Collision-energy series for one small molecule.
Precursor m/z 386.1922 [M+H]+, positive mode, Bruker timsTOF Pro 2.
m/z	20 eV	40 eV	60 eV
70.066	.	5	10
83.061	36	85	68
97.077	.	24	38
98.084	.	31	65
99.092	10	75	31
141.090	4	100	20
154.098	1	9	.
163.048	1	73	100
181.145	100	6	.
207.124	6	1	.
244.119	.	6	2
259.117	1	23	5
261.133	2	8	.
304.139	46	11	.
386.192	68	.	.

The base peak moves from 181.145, C9H17N4+, at the lowest energy to 163.048, C6H6F3N2+, at the highest.
{"fragments": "304.139 C12H17F3N5O+, 259.117 C11H14F3N4+, 181.145 C9H17N4+, 163.048 C6H6F3N2+, 99.092 C5H11N2+, 98.084 C5H10N2+, 97.077 C5H9N2+, 83.061 C4H7N2+", "formula": "C16H22F3N7O", "smiles": "CN1CCN(C(=O)NCc2cn(C)nc2C(F)(F)F)CC1c1nccn1C"}
